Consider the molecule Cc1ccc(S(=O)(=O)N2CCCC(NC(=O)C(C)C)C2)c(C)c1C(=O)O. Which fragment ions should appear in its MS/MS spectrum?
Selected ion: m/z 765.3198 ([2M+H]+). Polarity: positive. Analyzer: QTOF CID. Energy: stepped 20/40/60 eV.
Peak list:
above 30% of base peak: 383.1636 [C18H27N2O5S+]
5-30%: 296.0934,295.1110 [C14H19N2O3S+],313.1209 [C14H21N2O4S+]
below 5%: 278.0856 [C14H16NO3S+]
CCS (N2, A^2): 269.6
